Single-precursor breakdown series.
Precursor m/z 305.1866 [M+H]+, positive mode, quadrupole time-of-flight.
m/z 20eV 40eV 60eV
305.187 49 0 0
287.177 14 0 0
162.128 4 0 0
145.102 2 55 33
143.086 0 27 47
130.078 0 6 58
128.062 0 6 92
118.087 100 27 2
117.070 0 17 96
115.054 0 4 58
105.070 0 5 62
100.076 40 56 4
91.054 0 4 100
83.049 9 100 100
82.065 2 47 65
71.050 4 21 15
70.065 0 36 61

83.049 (C5H7O+) becomes the base peak at high energy, while 118.087 (C5H12NO2+) holds that role at low energy.
FRAGMENTS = 287.177 C17H23N2O2+, 145.102 C11H13+, 143.086 C11H11+, 130.078 C10H10+, 128.062 C10H8+, 118.087 C5H12NO2+, 117.070 C9H9+, 115.054 C9H7+
FORMULA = C17H24N2O3
SMILES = CC1(CNC(=O)NCC2(O)CCOC2)Cc2ccccc2C1
NAME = 1-[(3-hydroxyoxolan-3-yl)methyl]-3-[(2-methyl-2,3-dihydro-1H-inden-2-yl)methyl]urea
